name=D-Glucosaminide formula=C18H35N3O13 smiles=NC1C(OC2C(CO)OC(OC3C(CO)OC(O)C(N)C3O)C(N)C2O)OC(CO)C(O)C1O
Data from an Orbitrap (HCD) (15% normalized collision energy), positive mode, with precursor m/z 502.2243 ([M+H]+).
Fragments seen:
+++ (>30%): 45.033 [C2H5O+], 89.059 [C4H9O2+], 102.067, 133.086 [C6H13O3+], 162.076 [C6H12NO4+], 177.112 [C8H17O4+], 323.146 [C12H23N2O8+] | ++ (5-30%): 57.070 [C4H9+], 71.085, 73.028 [C3H5O2+], 85.101, 87.044 [C4H7O2+], 117.091, 144.065 [C6H10NO3+], 146.094
